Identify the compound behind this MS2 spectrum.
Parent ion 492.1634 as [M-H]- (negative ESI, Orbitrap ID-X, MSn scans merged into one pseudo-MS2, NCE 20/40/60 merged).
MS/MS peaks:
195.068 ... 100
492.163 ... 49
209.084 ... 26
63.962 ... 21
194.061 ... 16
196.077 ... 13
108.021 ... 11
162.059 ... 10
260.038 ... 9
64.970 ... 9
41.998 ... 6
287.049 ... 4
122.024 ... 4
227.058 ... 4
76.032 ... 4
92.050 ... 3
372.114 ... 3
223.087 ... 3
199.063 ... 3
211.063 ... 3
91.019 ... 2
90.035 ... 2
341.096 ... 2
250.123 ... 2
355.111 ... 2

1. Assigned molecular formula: C23H31N3O5S2
2. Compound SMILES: c1cc(S(=O)(=O)N(CC)CC)ccc1NC(=O)c1cccc(S(=O)(=O)N2CCC(C)CC2)c1
